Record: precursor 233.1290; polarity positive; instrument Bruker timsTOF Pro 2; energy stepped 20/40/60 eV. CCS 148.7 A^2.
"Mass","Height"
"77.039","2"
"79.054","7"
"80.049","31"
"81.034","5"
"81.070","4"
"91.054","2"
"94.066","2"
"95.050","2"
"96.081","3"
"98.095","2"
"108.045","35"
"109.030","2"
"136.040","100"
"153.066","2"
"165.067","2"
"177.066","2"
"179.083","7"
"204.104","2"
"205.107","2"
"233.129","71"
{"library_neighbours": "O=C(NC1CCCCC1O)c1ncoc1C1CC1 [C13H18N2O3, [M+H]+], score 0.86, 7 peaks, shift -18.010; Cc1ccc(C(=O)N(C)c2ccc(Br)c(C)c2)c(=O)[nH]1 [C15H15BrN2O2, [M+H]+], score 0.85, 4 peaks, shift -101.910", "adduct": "[M+H-CH3OH]+", "formula": "C14H20N2O3", "fragments": "136.040 C7H6NO2+; 108.045 C6H6NO+; 80.049 C5H6N+", "groups": "amide, methoxy", "smiles": "n1coc(C(=O)N2CCCC(OC)CC2)c1C1CC1"}
